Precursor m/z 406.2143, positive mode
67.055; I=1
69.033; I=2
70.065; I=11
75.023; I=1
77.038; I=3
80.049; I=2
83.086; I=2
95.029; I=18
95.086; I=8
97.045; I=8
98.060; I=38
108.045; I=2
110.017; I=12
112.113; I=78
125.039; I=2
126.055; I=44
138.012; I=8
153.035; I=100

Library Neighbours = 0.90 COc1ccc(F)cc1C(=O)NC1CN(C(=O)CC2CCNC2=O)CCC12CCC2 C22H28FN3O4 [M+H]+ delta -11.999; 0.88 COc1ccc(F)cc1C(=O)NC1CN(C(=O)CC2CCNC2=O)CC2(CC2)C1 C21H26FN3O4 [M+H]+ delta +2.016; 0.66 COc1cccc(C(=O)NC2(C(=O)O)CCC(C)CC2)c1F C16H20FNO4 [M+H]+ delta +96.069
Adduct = [M+H]+
Candidate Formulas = C21H28FN3O4 (+1.6 ppm), C16H29ClFN7O2 (+3.7 ppm), C15H30F3N3O6 (-4.1 ppm), C12H27F4N9S (+5.9 ppm), C12H32ClN7O6 (-8.0 ppm); 80 CHNOPSFCl formulas within 10 ppm
Formula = C21H28FN3O4
Fragments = 153.035 C8H6FO2+; 126.055 C6H8NO2+; 112.113 C7H14N+; 98.060 C5H8NO+; 97.045 C6H6F+; 95.086 C7H11+; 95.029 C6H4F+; 70.065 C4H8N+
Smiles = COc1ccc(F)cc1C(=O)NC1CN(C(=O)CC2CCNC2=O)CC(C)(C)C1
Instrument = Bruker timsTOF Pro 2
Collision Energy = 60 eV
Ccs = 200.2
